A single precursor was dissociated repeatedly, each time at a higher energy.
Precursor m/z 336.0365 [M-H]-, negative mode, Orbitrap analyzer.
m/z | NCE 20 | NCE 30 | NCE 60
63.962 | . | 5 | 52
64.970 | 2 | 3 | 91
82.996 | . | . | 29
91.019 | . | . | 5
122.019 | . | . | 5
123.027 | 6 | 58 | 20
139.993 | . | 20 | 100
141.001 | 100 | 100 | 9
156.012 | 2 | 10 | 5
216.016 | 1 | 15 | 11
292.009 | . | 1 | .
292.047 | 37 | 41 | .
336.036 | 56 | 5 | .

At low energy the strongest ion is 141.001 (C6H5O2S-), but at high energy 139.993 (C6H4O2S-) outgrows it.
1. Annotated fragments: 292.047 C14H14NO2S2-; 216.016 C8H10NO2S2-; 156.012 C6H6NO2S-; 141.001 C6H5O2S-; 139.993 C6H4O2S-; 123.027 C7H7S-; 82.996 C4H3S-; 64.970 HO2S-
2. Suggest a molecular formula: C15H15NO4S2
3. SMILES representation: O=C(O)c1ccc(S(=O)(=O)N2CCCC2c2ccsc2)cc1
